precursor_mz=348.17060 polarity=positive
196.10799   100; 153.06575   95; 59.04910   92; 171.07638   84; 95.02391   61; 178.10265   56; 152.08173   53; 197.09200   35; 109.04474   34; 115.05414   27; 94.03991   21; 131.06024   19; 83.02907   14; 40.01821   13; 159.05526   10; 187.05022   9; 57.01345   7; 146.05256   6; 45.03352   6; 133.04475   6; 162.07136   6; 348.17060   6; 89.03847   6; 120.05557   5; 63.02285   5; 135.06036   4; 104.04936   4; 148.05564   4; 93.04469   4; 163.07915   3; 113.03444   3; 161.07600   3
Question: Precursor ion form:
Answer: [M+H]+
Question: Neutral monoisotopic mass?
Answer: 347.1645
Question: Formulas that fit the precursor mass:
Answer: C12H27ClFN3O5 (+2.9 ppm), C11H27FN3O6P (+3.4 ppm), C18H22FN3O3 (-3.4 ppm); 24 CHNOPSFCl formulas within 5 ppm
Question: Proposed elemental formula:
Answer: C18H22FN3O3
Question: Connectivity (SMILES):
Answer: COCCn1ccc(C(=O)N2CCOC(c3cccc(F)c3)C2C)n1
Question: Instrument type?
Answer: Orbitrap ID-X, MSn scans merged into one pseudo-MS2
Question: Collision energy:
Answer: stepped or merged NCE 20/30/40/60
